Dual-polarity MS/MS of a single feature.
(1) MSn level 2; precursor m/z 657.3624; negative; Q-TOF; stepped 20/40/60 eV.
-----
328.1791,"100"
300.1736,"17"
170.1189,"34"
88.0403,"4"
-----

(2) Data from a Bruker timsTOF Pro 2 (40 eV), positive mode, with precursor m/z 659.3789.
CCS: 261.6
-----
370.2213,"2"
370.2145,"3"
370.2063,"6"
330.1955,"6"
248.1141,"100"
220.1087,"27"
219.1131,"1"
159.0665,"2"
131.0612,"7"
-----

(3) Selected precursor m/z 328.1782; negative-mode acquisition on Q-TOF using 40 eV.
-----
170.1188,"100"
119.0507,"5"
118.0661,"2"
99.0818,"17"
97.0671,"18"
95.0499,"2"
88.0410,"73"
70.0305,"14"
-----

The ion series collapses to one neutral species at 329.1848 from 657.3624 as [2M-H]-; 329.1858 from 659.3789 as [2M+H]+; 329.1855 from 328.1782 as [M-H]-.
{"formula": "C17H23N5O2", "fragments": "from the [2M-H]- precursor, 328.1791 C17H22N5O2-; 170.1189 C9H16NO2-; 88.0403 C3H6NO2-", "smiles": "C1(OC(C)C(=O)NCc2ccc(-c3nnn[nH]3)cc2)CCCCC1"}
